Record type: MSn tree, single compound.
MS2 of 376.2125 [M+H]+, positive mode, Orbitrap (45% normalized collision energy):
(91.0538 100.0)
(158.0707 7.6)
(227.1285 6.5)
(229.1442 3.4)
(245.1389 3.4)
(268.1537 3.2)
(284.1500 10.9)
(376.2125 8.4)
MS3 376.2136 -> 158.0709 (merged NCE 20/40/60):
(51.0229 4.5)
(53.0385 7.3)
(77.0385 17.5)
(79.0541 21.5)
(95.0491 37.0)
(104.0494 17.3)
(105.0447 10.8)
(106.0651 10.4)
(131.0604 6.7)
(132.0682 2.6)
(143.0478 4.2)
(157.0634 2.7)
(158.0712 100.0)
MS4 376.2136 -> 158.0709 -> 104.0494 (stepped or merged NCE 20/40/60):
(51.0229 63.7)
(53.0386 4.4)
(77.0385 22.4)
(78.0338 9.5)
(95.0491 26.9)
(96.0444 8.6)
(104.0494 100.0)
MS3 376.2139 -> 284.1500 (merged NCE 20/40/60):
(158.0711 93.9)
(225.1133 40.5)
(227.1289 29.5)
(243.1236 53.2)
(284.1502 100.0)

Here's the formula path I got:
C22H26N5O+ -(C13H18N2O)-> C9H8N3+ -(C2H2N2)-> C7H6N+
C22H26N5O+ -(C7H8)-> C15H18N5O+
So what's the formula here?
C22H25N5O
Connectivity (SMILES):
Cc1cc(C)c2c(N3CCCC3)nc(C(=O)N(C)Cc3ccccc3)nc2n1
What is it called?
N-BENZYL-N,5,7-TRIMETHYL-4-(PYRROLIDIN-1-YL)PYRIDO[2,3-D]PYRIMIDINE-2-CARBOXAMIDE
